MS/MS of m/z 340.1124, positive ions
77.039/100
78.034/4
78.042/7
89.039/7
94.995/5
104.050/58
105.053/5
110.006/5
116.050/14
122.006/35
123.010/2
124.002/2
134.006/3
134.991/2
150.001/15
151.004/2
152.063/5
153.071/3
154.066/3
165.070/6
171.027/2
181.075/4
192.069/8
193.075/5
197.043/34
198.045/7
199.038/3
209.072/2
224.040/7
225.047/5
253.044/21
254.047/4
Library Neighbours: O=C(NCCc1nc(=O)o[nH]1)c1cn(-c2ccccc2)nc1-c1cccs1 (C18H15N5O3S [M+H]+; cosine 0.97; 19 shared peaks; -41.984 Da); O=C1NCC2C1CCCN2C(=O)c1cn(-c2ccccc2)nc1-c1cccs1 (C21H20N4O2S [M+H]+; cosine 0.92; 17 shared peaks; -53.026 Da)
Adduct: [M+H]+
Formula: C18H17N3O2S
Diagnostic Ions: 77.039 = phenyl
Rdbe: 12
Smiles: O=C(c1cn(-c2ccccc2)nc1-c1cccs1)N1CCOCC1
Instrument: Bruker timsTOF Pro 2
Collision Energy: 60 eV
Ccs: 181.4
